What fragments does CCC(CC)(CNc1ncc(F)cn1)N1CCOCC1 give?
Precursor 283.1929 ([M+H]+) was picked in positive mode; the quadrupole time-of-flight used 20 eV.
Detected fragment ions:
# big peaks [> 30 %]
196.1236 [C10H15FN3+]
# mid-size peaks [5–30 %]
88.0776 [C4H10NO+] 126.0475 [C5H5FN3+] 126.0528 223.0843
CCS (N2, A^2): 160.2
